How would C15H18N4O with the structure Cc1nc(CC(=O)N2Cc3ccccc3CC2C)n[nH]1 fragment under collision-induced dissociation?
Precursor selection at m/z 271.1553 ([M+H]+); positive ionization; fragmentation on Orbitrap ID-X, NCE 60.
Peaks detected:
S (30-100%):
44.049 / 91.054 / 114.066 / 131.085
M (5-30%):
42.034 / 55.029 / 96.055 / 116.062 / 124.050 / 129.070 / 148.112
W (0-5%):
105.070
